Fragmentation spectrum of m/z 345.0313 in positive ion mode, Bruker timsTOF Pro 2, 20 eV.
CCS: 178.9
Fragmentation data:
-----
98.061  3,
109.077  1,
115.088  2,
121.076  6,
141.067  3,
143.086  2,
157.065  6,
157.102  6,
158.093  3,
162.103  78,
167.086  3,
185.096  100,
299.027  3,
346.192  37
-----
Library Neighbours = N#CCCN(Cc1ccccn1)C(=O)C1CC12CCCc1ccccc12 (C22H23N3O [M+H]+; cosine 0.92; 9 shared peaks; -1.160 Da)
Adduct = [M+H]+
Formula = C13H13ClN2O5S
Fragments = 299.027 C12H12ClN2O3S+
Groups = carboxylic acid, methoxy, nitrile, sulfonamide, benzene ring, pyrrolidine, aryl chloride
Smiles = COC1(C(=O)O)CCN(S(=O)(=O)c2cc(Cl)ccc2C#N)C1
Name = 1-(5-chloro-2-cyanobenzenesulfonyl)-3-methoxypyrrolidine-3-carboxylic acid
